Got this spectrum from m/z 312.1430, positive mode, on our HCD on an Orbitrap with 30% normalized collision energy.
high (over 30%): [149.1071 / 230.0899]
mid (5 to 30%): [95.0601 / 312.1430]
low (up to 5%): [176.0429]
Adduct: [M+H]+
Precursor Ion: C14H17F3N5+
Formula: C14H16F3N5
Groups: piperidine; pyrazole; pyrimidine; trifluoromethyl
Smiles: Cn1cc(C2CCCCN2c2cc(C(F)(F)F)ncn2)cn1
